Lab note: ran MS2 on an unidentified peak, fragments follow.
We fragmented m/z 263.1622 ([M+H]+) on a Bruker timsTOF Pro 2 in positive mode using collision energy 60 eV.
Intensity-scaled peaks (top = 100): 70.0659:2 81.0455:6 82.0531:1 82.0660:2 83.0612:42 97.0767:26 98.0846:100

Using [M+H]+, the arithmetic 263.1622 - 1.0073 gives 262.1549 Da for M.
Only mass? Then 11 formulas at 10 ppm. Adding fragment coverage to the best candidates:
C9H19FN6O2 -1.6 ppm, 100%
C12H18N6O +2.7 ppm, 100%
C10H23N4O2P -3.6 ppm, 100%
C12H26N2S2 +4.5 ppm, 97%
Fragment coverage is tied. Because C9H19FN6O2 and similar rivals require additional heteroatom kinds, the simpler C12H18N6O is chosen (+2.7 ppm; RDBE 7).
Here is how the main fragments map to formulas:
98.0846 C5H10N2+, loss of C7H9N4O
97.0767 C5H9N2+, loss of C7H10N4O
83.0612 C4H7N2+, loss of C8H12N4O
81.0455 C4H5N2+, loss of C8H14N4O
Assign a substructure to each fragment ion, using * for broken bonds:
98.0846 *C1CN(*)CCN1C
97.0767 *C1CN(*)CCN1C
83.0612 *Cc1cc[nH]n1
81.0455 *Cc1cc[nH]n1
Answer: C12H18N6O, Cc1noc(C2CN(Cc3cc[nH]n3)CCN2C)n1
